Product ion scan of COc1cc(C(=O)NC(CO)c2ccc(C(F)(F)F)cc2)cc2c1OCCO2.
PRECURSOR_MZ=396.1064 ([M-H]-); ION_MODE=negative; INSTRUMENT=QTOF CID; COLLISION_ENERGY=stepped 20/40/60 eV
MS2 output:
strong (>30%): 366.097 [C18H15F3NO4-]
medium (5-30%): 150.032 [C8H6O3-] 346.090
weak (<5%): 145.027 [C7H4F3-] 165.056 [C9H9O3-] 200.032 323.041 [C15H8F3NO4-]
Ion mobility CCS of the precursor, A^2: 197.7
